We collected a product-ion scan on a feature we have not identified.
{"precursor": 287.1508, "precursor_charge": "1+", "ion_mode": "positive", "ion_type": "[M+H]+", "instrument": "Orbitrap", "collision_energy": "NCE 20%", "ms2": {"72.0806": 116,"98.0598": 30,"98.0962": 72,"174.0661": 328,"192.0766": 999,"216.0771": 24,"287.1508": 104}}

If [M+H]+ is correct, the neutral compound is 287.1508 - 1.0073 = 286.1435 Da.
Elemental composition C15H18N4O2 (+1.9 ppm, RDBE 9), picked from 12 formulas within 5 ppm.
Peak-by-peak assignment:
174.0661 C9H8N3O+, loss of C6H11NO
98.0962 C6H12N+, loss of C9H7N3O2
72.0806 C4H10N+, loss of C11H9N3O2
Candidate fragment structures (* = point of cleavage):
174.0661 *C(=O)c1cnn2c(C)cc(C)nc12
The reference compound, Cc1cc(C)n2ncc(C(=O)N3CCOCC34CC4)c2n1, has the formula C15H18N4O2.
